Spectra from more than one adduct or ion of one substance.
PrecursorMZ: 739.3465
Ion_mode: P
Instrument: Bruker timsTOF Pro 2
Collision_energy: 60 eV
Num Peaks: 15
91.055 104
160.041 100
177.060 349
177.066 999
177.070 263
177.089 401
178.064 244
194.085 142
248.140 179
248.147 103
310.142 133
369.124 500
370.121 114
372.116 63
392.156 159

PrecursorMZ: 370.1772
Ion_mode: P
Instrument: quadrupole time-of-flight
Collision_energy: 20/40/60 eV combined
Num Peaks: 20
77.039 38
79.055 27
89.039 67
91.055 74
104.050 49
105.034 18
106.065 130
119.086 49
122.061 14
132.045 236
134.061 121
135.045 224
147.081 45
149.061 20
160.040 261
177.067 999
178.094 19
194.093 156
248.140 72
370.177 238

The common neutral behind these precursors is 369.1696 from 739.3465 as [2M+H]+, 369.1699 from 370.1772 as [M+H]+.
Formula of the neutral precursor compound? C20H23N3O4
Annotated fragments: from the [M+H]+ precursor, 194.093 C9H12N3O2+, 177.067 C9H9N2O2+, 160.040 C9H6NO2+, 132.045 C8H6NO+, 106.065 C7H8N+
In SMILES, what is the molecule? CC(C)(CNC(=O)c1ccc(CNC(N)=O)cc1)c1ccc2c(c1)OCO2
